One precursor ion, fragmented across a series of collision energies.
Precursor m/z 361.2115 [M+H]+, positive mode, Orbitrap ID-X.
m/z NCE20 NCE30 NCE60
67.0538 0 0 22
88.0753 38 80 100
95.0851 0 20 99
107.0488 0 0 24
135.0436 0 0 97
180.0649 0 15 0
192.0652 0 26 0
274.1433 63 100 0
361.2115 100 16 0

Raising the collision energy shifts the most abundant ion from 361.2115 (C20H29N2O4+) to 88.0753 (C4H10NO+).
Peak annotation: 274.1433 C16H20NO3+; 192.0652 C10H10NO3+; 180.0649 C9H10NO3+; 135.0436 C8H7O2+; 107.0488 C7H7O+; 95.0851 C7H11+; 88.0753 C4H10NO+; 67.0538 C5H7+
State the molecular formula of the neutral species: C20H28N2O4
Please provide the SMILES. c1ccc2c(c1)OCC(C(=O)NCC1(N3CCOCC3)CCCCC1)O2
